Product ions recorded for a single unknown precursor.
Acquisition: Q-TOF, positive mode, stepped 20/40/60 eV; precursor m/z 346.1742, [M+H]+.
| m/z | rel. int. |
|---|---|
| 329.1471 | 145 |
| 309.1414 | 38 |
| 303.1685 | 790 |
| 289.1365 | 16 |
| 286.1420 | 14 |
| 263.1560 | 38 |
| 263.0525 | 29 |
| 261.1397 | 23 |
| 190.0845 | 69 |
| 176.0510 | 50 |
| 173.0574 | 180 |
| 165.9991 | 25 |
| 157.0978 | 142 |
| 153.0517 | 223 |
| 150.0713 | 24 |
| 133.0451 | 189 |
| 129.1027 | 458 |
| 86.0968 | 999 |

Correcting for [M+H]+, the parent compound comes out at 346.1742 - 1.0073 = 345.1669 Da.
48 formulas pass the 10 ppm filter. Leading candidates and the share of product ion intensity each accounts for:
C16H22F3N3O2 +1.5 ppm, 95%
C14H19N9O2 +2.2 ppm, 87%
C13H23N5O6 +6.1 ppm, 87%
Annotation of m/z 263.1560 as C15H20FN2O+ requires C16H22F3N3O2; C14H19N9O2 cannot supply it.
Highest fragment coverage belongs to C16H22F3N3O2, which deviates by +1.5 ppm and has RDBE 6.
Explaining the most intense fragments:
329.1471 C16H20F3N2O2+, loss of ammonia (H3N)
303.1685 C15H22F3N2O+, loss of isocyanic acid (CHNO)
173.0574 C9H8F3+, loss of C7H15N3O2
157.0978 C7H13N2O2+, loss of C9H10F3N
133.0451 C9H6F+, loss of C7H17F2N3O2
129.1027 C6H13N2O+, loss of C10H10F3NO
86.0968 C5H12N+, loss of C11H11F3N2O2; leucine/isoleucine immonium
Fragment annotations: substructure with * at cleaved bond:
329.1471 *C(=O)NC(CC(C)C)C(=O)NCCc1ccc(C(F)(F)F)cc1
303.1685 *NC(CC(C)C)C(=O)NCCc1ccc(C(F)(F)F)cc1
173.0574 *CCc1ccc(C(F)(F)F)cc1
157.0978 *C(=O)C(CC(C)C)NC(N)=O
These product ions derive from CC(C)CC(NC(N)=O)C(=O)NCCc1ccc(C(F)(F)F)cc1, molecular formula C16H22F3N3O2.
